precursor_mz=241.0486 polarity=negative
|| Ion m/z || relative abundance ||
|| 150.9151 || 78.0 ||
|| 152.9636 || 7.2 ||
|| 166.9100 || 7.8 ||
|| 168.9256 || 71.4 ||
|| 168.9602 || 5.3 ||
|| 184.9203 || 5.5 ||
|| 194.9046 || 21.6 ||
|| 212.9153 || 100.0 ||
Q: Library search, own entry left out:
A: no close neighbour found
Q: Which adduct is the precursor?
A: [M+Cl]-
Q: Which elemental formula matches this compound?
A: C8H14O6
Q: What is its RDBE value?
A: 2
Q: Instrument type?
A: Orbitrap ID-X
Q: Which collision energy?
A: NCE 20%
